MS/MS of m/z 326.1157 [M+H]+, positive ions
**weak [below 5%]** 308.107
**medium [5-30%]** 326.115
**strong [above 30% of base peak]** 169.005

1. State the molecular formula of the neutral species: C16H20ClNO4
2. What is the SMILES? COc1cccc(Cl)c1C(=O)NC1CC(O)C12CCOCC2
3. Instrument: Bruker timsTOF Pro 2
4. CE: 20 eV
5. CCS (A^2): 246.1
